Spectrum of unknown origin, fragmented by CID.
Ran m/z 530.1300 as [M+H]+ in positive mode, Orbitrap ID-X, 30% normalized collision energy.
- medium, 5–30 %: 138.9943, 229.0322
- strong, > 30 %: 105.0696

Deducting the [M+H]+ adduct from the precursor gives 530.1300 - 1.0073 = 529.1227 Da.
Candidates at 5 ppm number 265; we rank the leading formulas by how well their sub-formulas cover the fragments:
C18H23N7O10S 0.0 ppm, 100%
C29H24ClN3O3S +0.1 ppm, 100%
C35H16FN3O2 +0.1 ppm, 100%
C21H20ClN9O6 +0.4 ppm, 100%
Fragment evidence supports C29H24ClN3O3S and C18H23N7O10S equally; accepted formula C29H24ClN3O3S at +0.1 ppm with RDBE 19.
Product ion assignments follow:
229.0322 C13H9O2S+, loss of C16H16ClN3O
138.9943 C7H4ClO+, loss of C22H21N3O2S
105.0696 C8H9+, loss of C21H16ClN3O3S
Substructures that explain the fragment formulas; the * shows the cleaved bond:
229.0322 *Cc1ccc(-c2ccccc2S(*)(=O)=O)cc1
138.9943 *C(=O)c1ccccc1Cl
105.0696 *Cc1ccc(C)cc1
Everything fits Cc1ccc(CN(Cc2ccc(-c3ccccc3S(=O)(=O)NC#N)cc2)C(=O)c2ccccc2Cl)cc1, a C29H24ClN3O3S molecule.
